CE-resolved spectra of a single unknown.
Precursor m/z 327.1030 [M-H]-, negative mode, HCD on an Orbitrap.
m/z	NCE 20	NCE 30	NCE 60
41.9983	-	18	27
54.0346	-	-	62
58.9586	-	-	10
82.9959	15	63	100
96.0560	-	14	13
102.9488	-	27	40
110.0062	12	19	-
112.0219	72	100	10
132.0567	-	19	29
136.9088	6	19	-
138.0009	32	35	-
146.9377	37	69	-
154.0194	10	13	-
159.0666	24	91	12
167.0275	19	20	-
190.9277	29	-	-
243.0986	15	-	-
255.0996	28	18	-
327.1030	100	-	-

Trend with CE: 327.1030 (C15H15N6OS-) dominant early, 82.9959 (C4H3S-) dominant late.
1. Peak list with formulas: 243.0986 C11H11N6O-; 167.0275 C7H7N2OS-; 159.0666 C8H7N4-; 138.0009 C6H4NOS-; 112.0219 C5H6NS-; 110.0062 C5H4NS-; 82.9959 C4H3S-; 41.9983 CNO-
2. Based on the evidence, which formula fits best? C15H16N6OS
3. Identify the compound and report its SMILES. Cn1nc(-c2cnccn2)cc1CNC(=O)NCc1cccs1
